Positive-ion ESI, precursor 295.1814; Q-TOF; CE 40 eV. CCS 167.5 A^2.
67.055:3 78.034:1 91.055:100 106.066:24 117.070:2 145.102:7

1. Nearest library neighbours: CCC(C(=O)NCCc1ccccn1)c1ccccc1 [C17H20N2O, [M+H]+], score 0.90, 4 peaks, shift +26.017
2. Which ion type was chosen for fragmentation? [M+H]+
3. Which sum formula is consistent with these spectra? C19H22N2O
4. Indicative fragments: 91.055 = benzyl/tropylium
5. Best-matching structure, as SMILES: O=C(NCCc1ccccn1)C1(Cc2ccccc2)CCC1
